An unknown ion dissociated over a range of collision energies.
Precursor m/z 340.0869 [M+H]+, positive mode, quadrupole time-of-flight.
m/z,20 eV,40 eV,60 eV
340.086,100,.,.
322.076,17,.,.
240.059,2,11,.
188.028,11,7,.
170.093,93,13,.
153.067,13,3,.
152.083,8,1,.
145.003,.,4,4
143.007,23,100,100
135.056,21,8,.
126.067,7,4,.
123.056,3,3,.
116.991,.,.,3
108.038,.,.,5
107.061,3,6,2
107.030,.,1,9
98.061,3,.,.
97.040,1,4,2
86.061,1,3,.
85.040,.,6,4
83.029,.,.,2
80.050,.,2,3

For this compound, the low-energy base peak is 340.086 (C15H16ClFN3O3+) and the high-energy base peak is 143.007 (C7H5ClF+).
Fragment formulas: 322.076 C15H14ClFN3O2+; 240.059 C12H12ClFNO+; 188.028 C8H8ClFNO+; 143.007 C7H5ClF+. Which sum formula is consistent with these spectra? C15H15ClFN3O3. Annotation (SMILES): O=C(Cc1ccc(F)cc1Cl)NC1COCC1Oc1cn[nH]c1.
